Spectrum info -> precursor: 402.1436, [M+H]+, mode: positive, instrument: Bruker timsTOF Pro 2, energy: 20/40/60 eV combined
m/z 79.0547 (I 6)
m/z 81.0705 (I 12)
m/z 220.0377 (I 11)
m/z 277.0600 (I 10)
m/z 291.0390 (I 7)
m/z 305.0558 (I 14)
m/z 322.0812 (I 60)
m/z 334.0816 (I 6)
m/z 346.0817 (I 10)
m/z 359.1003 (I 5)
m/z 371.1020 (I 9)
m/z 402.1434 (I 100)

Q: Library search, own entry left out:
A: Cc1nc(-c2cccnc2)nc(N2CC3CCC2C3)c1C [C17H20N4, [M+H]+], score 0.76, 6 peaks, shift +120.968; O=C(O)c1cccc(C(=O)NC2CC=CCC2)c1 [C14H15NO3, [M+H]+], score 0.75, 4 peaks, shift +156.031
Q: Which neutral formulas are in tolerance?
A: C17H20N7O3P (-0.5 ppm), C17H30Cl2FNO2S (+1.2 ppm), C13H17F2N9O4 (-2.1 ppm), C21H18F3N3O2 (+3.0 ppm), C16H16F5N7 (-6.0 ppm); 139 CHNOPSFCl formulas within 10 ppm
Q: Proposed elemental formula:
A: C21H18F3N3O2
Q: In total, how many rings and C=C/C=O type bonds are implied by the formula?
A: 13
Q: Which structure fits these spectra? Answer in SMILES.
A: FC(F)(F)c1cccc(-c2cc(C(=O)N3CC4CC3(C)C4)c3c(C)noc3n2)c1
